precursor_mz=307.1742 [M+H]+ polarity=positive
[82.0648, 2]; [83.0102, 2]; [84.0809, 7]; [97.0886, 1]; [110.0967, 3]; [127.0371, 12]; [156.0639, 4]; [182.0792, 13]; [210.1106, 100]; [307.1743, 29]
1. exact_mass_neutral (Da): 306.1667
2. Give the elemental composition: C13H21F3N4O
3. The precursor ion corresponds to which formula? C13H22F3N4O+
4. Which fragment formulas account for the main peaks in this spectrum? 210.1106 C9H15F3NO+, 182.0792 C7H11F3NO+, 156.0639 C5H9F3NO+, 127.0371 C4H6F3O+, 84.0809 C5H10N+
5. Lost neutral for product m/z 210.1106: C4H7N3
6. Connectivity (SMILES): Cc1nc(C)n(C2CCCN(CCOCC(F)(F)F)C2)n1
7. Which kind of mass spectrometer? Bruker timsTOF Pro 2
8. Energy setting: 20/40/60 eV combined
9. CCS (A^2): 162.9
